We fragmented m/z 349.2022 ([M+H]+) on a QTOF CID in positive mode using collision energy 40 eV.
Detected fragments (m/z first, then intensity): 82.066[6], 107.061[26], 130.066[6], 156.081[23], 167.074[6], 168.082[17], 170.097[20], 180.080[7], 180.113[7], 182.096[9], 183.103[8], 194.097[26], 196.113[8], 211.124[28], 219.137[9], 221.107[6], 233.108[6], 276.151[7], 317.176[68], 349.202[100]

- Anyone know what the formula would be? C21H24N4O
- Deduced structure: COCc1nc(C)cc(N2CCC(c3ccnc4ccccc34)CC2)n1
